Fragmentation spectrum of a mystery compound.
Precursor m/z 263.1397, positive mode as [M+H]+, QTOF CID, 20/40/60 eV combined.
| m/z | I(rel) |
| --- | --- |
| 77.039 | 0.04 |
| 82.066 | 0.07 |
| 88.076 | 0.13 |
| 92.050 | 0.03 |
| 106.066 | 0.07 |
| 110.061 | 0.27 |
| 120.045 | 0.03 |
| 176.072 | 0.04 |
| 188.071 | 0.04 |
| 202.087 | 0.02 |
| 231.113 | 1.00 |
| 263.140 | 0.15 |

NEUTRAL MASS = 262.1317
PRECURSOR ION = C14H19N2O3+
FRAGMENTS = 231.113 C13H15N2O2+; 110.061 C6H8NO+; 106.066 C7H8N+; 88.076 C4H10NO+; 82.066 C5H8N+
NEUTRAL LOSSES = CH4O (methanol) to 231.113
DIAGNOSTIC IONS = 77.039 = phenyl
FORMULA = C14H18N2O3
RDBE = 7
GROUPS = amide, lactam, methoxy, benzene ring
NAME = 1-(2-methoxyethyl)-5-oxo-N-phenylpyrrolidine-3-carboxamide
SMILES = COCCN1CC(C(=O)Nc2ccccc2)CC1=O
